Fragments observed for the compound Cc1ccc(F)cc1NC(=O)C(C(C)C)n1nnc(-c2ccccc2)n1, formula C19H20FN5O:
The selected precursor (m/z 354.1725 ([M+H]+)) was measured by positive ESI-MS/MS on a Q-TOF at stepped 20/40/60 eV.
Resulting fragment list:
mz <- c(104.050, 109.045, 124.056, 147.067, 152.051, 166.103, 208.114, 354.173)
rel_int <- c(27, 69, 74, 52, 100, 18, 88, 14)
label <- c("C7H6N+", "C7H6F+", "C7H7FN+", "C7H7N4+", "C8H7FNO+", "C10H13FN+", "C12H15FNO+", "C19H21FN5O+")
Collision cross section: 190.4
